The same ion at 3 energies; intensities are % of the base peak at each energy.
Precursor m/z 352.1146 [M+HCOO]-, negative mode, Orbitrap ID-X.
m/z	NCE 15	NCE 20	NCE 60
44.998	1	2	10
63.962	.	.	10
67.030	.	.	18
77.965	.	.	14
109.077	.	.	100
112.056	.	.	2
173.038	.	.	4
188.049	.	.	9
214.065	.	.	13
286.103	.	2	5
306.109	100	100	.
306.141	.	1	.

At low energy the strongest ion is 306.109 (C12H18F2N3O2S-), but at high energy 109.077 (C6H9N2-) outgrows it.
formula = C12H19F2N3O2S
smiles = CC(C)n1cc(S(=O)(=O)NC2CCC(F)(F)CC2)cn1
